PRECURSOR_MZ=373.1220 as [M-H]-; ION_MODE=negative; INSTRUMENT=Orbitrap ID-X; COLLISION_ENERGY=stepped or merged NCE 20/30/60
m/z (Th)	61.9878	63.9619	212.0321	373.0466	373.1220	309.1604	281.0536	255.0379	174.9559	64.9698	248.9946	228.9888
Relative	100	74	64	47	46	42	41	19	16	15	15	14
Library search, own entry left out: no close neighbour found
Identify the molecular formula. C19H22N2O4S
Please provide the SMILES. COc1ccc(-c2cncc(C(=O)NCC3CCS(=O)(=O)CC3)c2)cc1
